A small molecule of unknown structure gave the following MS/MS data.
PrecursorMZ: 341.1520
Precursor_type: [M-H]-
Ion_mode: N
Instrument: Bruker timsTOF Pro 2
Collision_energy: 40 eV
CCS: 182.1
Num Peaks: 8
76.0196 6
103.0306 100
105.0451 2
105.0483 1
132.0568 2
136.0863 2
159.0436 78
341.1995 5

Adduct [M-H]- -> M = 341.1520 + 1.0073 = 342.1593 Da
Filtering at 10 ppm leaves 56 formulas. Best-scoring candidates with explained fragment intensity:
C16H23FN2O5 +0.5 ppm, 100%
C12H22N8O2S +1.9 ppm, 100%
C17H19FN6O -3.4 ppm, 100%
C19H23ClN4 -5.4 ppm, 100%
On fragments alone C17H19FN6O and C19H23ClN4 are a draw. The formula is C17H19FN6O (-3.4 ppm, RDBE 11).
Fragments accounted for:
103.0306 C6H3N2-, loss of C11H15FN4O
76.0196 C5H2N-, loss of C12H16FN5O
Observed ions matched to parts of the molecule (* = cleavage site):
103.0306 *c1ccc(C#N)cn1
76.0196 *c1ccc(*)nc1
It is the C17H19FN6O compound drawn as Cn1ccnc1CN1CC(F)CC1CNC(=O)c1ccc(C#N)cn1.
